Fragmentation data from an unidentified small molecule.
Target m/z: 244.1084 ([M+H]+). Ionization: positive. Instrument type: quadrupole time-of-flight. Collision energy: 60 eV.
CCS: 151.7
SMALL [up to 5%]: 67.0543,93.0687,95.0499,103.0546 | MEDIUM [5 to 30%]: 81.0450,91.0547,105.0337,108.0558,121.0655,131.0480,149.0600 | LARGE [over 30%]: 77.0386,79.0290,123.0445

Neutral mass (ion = [M+H]+): 244.1084 - 1.0073 = 243.1011 Da.
Considering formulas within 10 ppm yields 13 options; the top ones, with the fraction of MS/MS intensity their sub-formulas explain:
C13H13N3O2 +1.4 ppm, 100%
C10H14FN3O3 -3.3 ppm, 97%
C8H14ClN7 +4.9 ppm, 97%
C11H18NO3P -5.4 ppm, 97%
m/z 95.0499 is explained by C13H13N3O2 as C6H7O+; no subformula of C8H14ClN7 matches it.
Since C13H13N3O2 explains more fragment intensity than any rival, it was chosen (+1.4 ppm, RDBE 9).
Annotated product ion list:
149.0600 C9H9O2+, loss of C4H5N3
131.0480 C9H7O+, loss of C4H7N3O
123.0445 C7H7O2+, loss of C6H7N3
108.0558 C5H6N3+, loss of C8H8O2
105.0337 C7H5O+, loss of C6H9N3O
91.0547 C7H7+, loss of C6H7N3O2; benzyl/tropylium
81.0450 C4H5N2+, loss of C9H9NO2
79.0290 C4H3N2+, loss of C9H11NO2
77.0386 C6H5+, loss of C7H9N3O2; phenyl
This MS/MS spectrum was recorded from c1cnc(NCc2ccc3c(c2)OCCO3)nc1, which has the formula C13H13N3O2.
